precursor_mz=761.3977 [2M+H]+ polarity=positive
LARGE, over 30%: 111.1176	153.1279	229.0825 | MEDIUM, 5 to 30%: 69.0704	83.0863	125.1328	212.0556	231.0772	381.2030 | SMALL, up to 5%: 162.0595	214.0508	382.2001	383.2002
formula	C17H30F2N2O3S
fragments	153.1279 C10H17O+, 125.1328 C9H17+, 111.1176 C8H15+
smiles	CC1(C)CCCCC1CC(=O)NCC1CCN(S(=O)(=O)C(F)F)CC1
instrument	Bruker timsTOF Pro 2
collision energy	60 eV
ccs	272.2
